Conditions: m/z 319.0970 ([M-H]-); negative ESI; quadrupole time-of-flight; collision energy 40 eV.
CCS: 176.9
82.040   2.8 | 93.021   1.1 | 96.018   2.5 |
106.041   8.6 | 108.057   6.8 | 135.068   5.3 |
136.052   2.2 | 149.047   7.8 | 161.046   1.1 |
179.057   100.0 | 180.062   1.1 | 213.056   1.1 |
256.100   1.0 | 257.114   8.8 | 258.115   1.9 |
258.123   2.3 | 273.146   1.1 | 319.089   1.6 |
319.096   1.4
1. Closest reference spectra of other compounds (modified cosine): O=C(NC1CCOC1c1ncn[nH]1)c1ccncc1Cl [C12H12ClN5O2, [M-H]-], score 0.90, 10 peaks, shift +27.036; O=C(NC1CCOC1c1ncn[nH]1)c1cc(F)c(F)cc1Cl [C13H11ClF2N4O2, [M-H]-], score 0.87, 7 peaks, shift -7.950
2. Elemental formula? C15H17ClN4O2
3. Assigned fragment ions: 179.057 C7H7N4O2-; 149.047 C6H5N4O-; 135.068 C6H7N4-; 108.057 C5H6N3-; 106.041 C5H4N3-
4. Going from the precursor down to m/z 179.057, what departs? C8H9Cl
5. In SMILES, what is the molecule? Cc1cc(Cl)c(C(=O)NC2CCOC2c2ncn[nH]2)cc1C
